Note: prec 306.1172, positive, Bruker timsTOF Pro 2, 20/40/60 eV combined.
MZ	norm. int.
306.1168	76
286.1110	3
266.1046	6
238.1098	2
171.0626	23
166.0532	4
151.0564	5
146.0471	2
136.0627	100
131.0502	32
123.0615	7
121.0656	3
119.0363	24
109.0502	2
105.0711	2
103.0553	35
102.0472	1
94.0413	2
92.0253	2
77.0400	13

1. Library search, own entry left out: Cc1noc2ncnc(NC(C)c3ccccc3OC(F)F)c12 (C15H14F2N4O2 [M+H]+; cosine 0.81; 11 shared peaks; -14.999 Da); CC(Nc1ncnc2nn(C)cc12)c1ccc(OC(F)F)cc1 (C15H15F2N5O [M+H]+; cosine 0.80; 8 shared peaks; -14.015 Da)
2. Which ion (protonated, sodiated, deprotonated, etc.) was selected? [M+H]+
3. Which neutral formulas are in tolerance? C11H14F3N5O2 (-0.1 ppm), C14H13F2N5O (+3.6 ppm), C15H22Cl2FN (-4.6 ppm), C9H20FNO9 (-7.5 ppm), C12H23Cl2F2NO (-8.4 ppm); 38 CHNOPSFCl formulas within 10 ppm
4. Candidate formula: C14H13F2N5O
5. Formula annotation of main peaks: 266.1046 C14H12N5O+, 171.0626 C9H9F2O+, 131.0502 C9H7O+
6. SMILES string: C(F)(F)Oc1ccccc1C(C)Nc1ncnc2nc[nH]c12
